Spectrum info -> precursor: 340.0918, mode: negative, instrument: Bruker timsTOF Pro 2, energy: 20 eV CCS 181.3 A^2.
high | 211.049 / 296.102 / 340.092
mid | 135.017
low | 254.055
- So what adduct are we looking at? [M-H]-
- Monoisotopic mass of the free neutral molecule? 341.0987
- Ion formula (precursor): C15H13F3N3O3-
- Base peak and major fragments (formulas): 296.102 C14H13F3N3O-, 211.049 C10H6F3N2-, 135.017 C4H2F3N2-
- Determine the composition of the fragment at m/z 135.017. C4H2F3N2-
- Detected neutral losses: CO2 (carbon dioxide) to 296.102
- What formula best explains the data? C15H14F3N3O3
- DBE: 9
- functional_groups: carboxylic acid, amide, benzene ring, pyrazole, trifluoromethyl
- Give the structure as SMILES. C(F)(F)(F)c1ccnn1-c1cccc(C(=O)NC(C)(C)C(=O)O)c1
